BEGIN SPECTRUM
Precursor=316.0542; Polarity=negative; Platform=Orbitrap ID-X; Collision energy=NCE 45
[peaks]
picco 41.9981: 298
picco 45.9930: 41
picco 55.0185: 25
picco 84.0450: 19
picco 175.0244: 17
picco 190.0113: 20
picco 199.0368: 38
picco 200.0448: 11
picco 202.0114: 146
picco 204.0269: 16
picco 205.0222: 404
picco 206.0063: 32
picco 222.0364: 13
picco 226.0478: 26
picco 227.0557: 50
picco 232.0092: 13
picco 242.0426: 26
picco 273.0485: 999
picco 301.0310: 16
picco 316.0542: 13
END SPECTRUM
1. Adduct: [M-H]-
2. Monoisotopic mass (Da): 317.0623
3. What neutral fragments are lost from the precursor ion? CHNO (isocyanic acid) to 273.0485
4. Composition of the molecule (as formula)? C12H10F3N3O4
5. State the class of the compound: Organoheterocyclic compounds > Azolidines > Imidazolidines
6. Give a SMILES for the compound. CC1(C)NC(=O)N(c2ccc([N+](=O)[O-])c(C(F)(F)F)c2)C1=O
7. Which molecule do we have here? nilutamide
